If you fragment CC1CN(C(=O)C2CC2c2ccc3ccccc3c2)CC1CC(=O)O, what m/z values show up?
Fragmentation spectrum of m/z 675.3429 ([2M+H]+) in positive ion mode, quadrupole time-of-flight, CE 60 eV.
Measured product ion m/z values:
# mz, INTENSITY, label
126.092, 35, C7H12NO+
142.086, 3, C7H12NO2+
144.102, 28, C7H14NO2+
167.087, 13, C13H11+
170.083, 6, C8H12NO3+
177.068, 10, 
182.117, 6, C10H16NO2+
195.081, 100, C14H11O+
196.109, 4, 
210.112, 24, C11H16NO3+
282.151, 4, C18H20NO2+
338.175, 52, C21H24NO3+
CCS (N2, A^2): 256.8
